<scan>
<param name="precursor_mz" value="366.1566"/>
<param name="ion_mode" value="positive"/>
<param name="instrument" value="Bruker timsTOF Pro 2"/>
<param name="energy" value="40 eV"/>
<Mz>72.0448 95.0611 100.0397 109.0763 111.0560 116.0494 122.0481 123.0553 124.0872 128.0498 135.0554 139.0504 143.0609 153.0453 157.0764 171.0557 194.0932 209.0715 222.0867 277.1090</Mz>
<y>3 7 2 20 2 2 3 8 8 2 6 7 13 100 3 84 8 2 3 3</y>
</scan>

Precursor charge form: [M+H]+
Mass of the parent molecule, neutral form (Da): 365.1488
What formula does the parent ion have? C19H20N5O3+
What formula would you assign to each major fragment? 171.0557 C10H7N2O+, 153.0453 C10H5N2+, 143.0609 C9H7N2+, 123.0553 C6H7N2O+, 109.0763 C6H9N2+
Give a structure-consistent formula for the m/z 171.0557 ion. C10H7N2O+
Name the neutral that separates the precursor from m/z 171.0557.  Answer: C9H13N3O2
What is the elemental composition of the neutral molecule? C19H19N5O3
How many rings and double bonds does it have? 13
Structural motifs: amide, lactam, nitrile, benzene ring, morpholine, pyrazole
Structure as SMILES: CN1C(=O)COC(C(=O)N2CCc3c(C#N)cccc32)C1c1cnn(C)c1
